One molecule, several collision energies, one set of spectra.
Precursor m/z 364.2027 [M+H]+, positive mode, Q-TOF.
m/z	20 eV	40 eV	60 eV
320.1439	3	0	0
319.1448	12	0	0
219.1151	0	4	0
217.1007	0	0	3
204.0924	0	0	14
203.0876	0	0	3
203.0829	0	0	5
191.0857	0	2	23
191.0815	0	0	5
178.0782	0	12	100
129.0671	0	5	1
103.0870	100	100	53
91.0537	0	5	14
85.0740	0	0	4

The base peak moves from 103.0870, C4H11N2O+, at the lowest energy to 178.0782, C14H10+, at the highest.
1. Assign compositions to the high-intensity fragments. 319.1448 C20H19N2O2+; 204.0924 C16H12+; 191.0857 C15H11+; 178.0782 C14H10+; 103.0870 C4H11N2O+; 91.0537 C7H7+
2. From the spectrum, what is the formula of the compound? C22H25N3O2
3. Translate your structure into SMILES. CCNC(=O)CNC(=O)NCC1CC2c3ccccc3C1c1ccccc12
